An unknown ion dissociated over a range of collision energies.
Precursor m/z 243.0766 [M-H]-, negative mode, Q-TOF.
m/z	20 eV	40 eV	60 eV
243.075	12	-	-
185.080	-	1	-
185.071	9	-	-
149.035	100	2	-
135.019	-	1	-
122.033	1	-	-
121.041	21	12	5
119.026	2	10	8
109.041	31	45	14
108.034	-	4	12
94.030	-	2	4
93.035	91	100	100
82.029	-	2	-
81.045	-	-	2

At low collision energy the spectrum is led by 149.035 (C7H5N2O2-); at high energy, 93.035 (C6H5O-) takes over.
1. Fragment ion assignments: 149.035 C7H5N2O2-, 121.041 C6H5N2O-, 119.026 C6H3N2O-, 109.041 C5H5N2O-, 108.034 C5H4N2O-, 93.035 C6H5O-
2. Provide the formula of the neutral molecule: C13H12N2O3
3. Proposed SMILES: c1(O)ncccc1NC(=O)COc1ccccc1
